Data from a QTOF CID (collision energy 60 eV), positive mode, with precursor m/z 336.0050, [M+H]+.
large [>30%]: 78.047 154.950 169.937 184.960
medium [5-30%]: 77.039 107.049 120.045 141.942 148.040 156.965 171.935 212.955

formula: C12H12BrF2NO3
smiles: COc1ccc(Br)c(C(=O)N2CC(OC(F)F)C2)c1
